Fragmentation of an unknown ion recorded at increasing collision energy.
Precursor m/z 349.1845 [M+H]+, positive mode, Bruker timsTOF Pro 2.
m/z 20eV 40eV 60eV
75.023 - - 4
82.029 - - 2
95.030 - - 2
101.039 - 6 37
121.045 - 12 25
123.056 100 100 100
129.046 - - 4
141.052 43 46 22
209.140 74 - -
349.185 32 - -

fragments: 209.140 C10H17N4O+, 141.052 C8H7F2+, 123.056 C6H7N2O+, 121.045 C8H6F+, 101.039 C8H5+
formula: C18H22F2N4O
smiles: Cc1c(C(=O)N2CCN(C(C)c3ccc(F)cc3F)CC2)cnn1C
